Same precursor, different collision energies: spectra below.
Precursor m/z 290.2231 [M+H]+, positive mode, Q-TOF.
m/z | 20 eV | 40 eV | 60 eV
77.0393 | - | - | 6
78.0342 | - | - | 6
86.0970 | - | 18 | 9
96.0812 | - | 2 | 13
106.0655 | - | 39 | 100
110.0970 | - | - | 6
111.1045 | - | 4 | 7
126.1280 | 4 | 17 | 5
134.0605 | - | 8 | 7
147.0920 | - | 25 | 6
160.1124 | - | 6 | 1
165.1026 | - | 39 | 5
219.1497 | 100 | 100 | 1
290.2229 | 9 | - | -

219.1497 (C13H19N2O+) rules the low-energy spectrum, and 106.0655 (C7H8N+) rules the high-energy one.
Q: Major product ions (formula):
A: 219.1497 C13H19N2O+; 165.1026 C9H13N2O+; 147.0920 C9H11N2+; 126.1280 C8H16N+; 106.0655 C7H8N+; 96.0812 C6H10N+; 86.0970 C5H12N+
Q: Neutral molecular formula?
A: C17H27N3O
Q: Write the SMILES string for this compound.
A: C1CCN(CC(C)(C)N(C)C(=O)CCc2ccncc2)C1
Q: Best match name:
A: N-methyl-N-[2-methyl-1-(pyrrolidin-1-yl)propan-2-yl]-3-(pyridin-4-yl)propanamide
